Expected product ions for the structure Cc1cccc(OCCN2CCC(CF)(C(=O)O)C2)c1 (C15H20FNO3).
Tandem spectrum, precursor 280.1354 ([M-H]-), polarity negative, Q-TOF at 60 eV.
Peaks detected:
-----
m/z 92.027 | RelativeIntensity 22 | assignment C6H4O-
m/z 106.042 | RelativeIntensity 14 | assignment C7H6O-
m/z 106.050 | RelativeIntensity 2
m/z 107.051 | RelativeIntensity 100 | assignment C4H8FO2-
-----
CCS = 167.1
